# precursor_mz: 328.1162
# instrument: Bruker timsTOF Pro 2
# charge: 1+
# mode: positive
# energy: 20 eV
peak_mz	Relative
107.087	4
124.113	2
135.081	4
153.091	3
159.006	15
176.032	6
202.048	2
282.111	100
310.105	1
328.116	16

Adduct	[M+H]+
Neutral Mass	327.1082
Formula	C16H16F3NO3
Precursor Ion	C16H17F3NO3+
Fragments	282.111 C15H15F3NO+; 176.032 C7H5F3NO+; 159.006 C7H2F3O+
Groups	carboxylic acid, amide, benzene ring, pyrrolidine, aryl fluoride
Smiles	O=C(O)C1CC2CCCCC2N1C(=O)c1ccc(F)c(F)c1F
